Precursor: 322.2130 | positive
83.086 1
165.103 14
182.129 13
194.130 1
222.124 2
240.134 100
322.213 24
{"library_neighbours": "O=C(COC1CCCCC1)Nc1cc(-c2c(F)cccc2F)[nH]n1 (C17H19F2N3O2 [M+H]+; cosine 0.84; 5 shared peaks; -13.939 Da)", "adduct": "[M+H]+", "neutral_mass": "321.2052", "formula": "C17H27N3O3", "smiles": "CCc1n[nH]c(=O)c(CNC(=O)COC2CCCCC2)c1CC", "name": "2-(cyclohexyloxy)-N-[(5,6-diethyl-3-oxo-2,3-dihydropyridazin-4-yl)methyl]acetamide", "instrument": "Bruker timsTOF Pro 2", "collision_energy": "20 eV", "ccs": "183.5"}
